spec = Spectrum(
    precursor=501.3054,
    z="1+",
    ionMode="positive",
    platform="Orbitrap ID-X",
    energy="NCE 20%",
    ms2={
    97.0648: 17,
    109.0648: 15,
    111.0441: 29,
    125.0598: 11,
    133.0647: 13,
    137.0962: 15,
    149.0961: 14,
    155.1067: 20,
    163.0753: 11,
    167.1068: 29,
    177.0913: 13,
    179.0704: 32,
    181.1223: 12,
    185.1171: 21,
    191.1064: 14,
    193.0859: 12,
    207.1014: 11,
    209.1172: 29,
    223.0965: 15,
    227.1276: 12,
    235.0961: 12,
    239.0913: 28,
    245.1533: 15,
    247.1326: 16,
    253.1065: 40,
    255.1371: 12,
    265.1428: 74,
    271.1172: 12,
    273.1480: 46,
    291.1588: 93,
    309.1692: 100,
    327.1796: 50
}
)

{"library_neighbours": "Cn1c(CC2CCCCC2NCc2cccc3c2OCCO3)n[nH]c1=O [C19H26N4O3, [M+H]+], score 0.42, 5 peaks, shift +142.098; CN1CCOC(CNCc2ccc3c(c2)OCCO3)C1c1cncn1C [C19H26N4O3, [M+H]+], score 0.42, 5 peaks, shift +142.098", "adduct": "[M+H]+", "candidate_formulas": "C24H46F2O6S (-0.4 ppm), C26H44O9 (-0.8 ppm), C22H49ClN4O2S2 (-0.8 ppm), C25H48ClF2O3P (-3.3 ppm), C33H38F2N2 (-4.4 ppm); 68 CHNOPSFCl formulas within 5 ppm", "formula": "C26H44O9", "precursor_ion": "C26H45O9+", "fragments": "327.1796 C17H27O6+; 309.1692 C17H25O5+; 291.1588 C17H23O4+; 273.1480 C17H21O3+; 265.1428 C15H21O4+", "name": "Mupirocin", "smiles": "CC(=CC(=O)OCCCCCCCCC(=O)O)CC1OCC(CC2OC2C(C)C(C)O)C(O)C1O", "main_genus": "Pseudomonas"}
